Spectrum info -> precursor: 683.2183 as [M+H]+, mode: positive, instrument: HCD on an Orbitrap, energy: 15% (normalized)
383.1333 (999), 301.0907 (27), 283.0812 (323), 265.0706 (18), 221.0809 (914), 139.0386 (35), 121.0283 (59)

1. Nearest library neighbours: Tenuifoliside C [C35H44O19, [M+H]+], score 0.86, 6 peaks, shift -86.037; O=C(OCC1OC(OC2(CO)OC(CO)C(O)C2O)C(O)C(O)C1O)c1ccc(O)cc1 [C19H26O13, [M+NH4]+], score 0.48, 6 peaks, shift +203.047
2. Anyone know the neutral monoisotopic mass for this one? 682.2109
3. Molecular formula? C31H38O17
4. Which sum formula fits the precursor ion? C31H39O17+
5. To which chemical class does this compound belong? Phenylpropanoids and polyketides > Cinnamic acids and derivatives > Hydroxycinnamic acids and derivatives
6. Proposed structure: COc1cc(C=CC(=O)OC2C(O)C(CO)OC2(CO)OC2OC(COC(=O)c3ccc(O)cc3)C(O)C(O)C2O)cc(OC)c1OC
7. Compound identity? Tenuifoliside A
8. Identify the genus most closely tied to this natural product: Polygala
